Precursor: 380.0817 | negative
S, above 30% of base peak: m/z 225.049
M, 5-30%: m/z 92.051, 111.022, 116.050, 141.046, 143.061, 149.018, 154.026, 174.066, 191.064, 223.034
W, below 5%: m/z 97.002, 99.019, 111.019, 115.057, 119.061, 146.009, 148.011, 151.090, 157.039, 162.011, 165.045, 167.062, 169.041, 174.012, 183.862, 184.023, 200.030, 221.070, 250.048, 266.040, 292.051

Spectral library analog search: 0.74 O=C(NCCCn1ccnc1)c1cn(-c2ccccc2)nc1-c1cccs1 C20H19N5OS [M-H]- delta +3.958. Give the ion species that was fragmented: [M-H]-. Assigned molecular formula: C18H15N5O3S. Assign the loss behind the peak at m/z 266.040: C4H6N2O2. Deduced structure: O=C(NCCc1nc(=O)o[nH]1)c1cn(-c2ccccc2)nc1-c1cccs1. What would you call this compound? N-[2-(5-oxo-2,5-dihydro-1,2,4-oxadiazol-3-yl)ethyl]-1-phenyl-3-(thiophen-2-yl)-1H-pyrazole-4-carboxamide. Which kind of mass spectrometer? Bruker timsTOF Pro 2. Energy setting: 60 eV. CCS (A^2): 189.0.
